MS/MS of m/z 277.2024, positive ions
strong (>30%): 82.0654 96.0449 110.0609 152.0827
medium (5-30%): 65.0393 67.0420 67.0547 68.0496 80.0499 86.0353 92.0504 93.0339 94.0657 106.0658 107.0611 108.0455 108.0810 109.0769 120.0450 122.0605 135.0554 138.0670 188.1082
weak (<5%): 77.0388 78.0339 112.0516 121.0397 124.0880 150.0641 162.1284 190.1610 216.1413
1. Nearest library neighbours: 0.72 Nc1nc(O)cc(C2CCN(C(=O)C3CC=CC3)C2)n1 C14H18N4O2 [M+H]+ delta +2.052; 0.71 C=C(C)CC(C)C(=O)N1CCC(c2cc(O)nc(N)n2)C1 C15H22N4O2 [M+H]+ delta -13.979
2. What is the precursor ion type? [M+H]+
3. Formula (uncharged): C15H24N4O
4. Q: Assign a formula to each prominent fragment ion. 152.0827 C7H10N3O+; 82.0654 C5H8N+; 68.0496 C4H6N+
5. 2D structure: Nc1nc(O)cc(C2CCN(CCCC3CCC3)C2)n1
6. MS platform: Bruker timsTOF Pro 2
7. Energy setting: 60 eV
8. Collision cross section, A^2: 173.4
